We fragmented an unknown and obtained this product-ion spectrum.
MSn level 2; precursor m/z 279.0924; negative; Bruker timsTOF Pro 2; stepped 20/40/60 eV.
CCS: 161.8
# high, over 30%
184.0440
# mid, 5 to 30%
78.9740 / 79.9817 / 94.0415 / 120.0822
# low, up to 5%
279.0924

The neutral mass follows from [M-H]- as 279.0924 + 1.0073 = 280.0997 Da.
Accurate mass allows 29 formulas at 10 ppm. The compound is C12H16N4O2S (+1.0 ppm, 7 rings plus double bonds).
Peak-by-peak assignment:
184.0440 C8H10NO2S-, loss of C4H5N3
94.0415 C4H4N3-, loss of C8H11NO2S
79.9817 H2NO2S-, loss of C12H13N3
78.9740 HNO2S-, loss of C12H14N3
Matched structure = 3,4-dimethyl-N-[1-(1H-1,2,4-triazol-3-yl)ethyl]benzene-1-sulfonamide, C12H16N4O2S, Cc1ccc(S(=O)(=O)NC(C)c2nc[nH]n2)cc1C
